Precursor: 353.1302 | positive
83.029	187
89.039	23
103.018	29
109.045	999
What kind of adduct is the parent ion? [M+H]+. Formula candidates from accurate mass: C15H20F4N2OS (-0.9 ppm), C20H17FN2O3 (+1.7 ppm), C10H24ClF2N4O3P (-3.8 ppm), C14H19F3N2O5 (-4.8 ppm); 93 CHNOPSFCl formulas within 10 ppm. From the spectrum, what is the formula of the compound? C20H17FN2O3. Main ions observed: 109.045 C7H6F+. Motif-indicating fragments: 109.045 = fluorobenzyl. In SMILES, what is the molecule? C=CCN1C(=O)c2ccc(C(=O)N(C)Cc3ccccc3F)cc2C1=O. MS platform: Bruker timsTOF Pro 2. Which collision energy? 60 eV. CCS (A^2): 186.2.
